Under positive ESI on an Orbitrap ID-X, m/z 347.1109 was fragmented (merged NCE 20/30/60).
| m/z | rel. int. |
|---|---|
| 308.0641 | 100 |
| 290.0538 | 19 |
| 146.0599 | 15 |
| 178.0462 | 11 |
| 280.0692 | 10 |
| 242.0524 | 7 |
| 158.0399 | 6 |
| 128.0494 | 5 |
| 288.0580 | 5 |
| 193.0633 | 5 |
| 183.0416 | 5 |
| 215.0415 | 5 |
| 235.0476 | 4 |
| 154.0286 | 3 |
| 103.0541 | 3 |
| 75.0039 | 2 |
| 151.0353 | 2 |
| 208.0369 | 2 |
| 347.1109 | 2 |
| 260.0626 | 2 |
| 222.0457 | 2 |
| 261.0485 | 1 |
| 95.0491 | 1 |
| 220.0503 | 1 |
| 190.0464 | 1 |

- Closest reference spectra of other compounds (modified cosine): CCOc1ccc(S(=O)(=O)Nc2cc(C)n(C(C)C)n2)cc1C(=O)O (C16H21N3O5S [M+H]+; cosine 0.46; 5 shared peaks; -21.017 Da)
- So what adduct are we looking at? [M+H]+
- Possible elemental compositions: C17H13F3N4O (-1.5 ppm), C11H21ClF2N4O2S (-1.6 ppm), C11H18ClF3N4O3 (+4.8 ppm); 47 CHNOPSFCl formulas within 5 ppm
- Neutral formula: C17H13F3N4O
- Assign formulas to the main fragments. 290.0538 C14H7F3N3O+, 242.0524 C13H6F2N3+, 193.0633 C12H7N3+
- Canonical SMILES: C=CCNC(=O)c1cnn2c(C(F)(F)F)cc(-c3ccccc3)nc12
